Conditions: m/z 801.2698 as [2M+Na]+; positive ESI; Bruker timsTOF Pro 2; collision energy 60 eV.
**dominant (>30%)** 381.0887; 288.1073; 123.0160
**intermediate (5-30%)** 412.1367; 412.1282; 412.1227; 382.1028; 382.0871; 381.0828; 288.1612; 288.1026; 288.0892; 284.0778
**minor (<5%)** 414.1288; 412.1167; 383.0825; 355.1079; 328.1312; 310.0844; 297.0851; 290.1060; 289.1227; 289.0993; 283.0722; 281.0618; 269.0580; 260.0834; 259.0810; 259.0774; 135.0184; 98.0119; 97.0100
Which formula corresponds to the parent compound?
C19H23N3O4S
Annotated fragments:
297.0851 C14H14N2NaO4+; 123.0160 C3H4N2NaO2+
Give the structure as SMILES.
CNC(=O)NC(=O)CN1CCc2cc(OC)c(OC)cc2C1c1cccs1
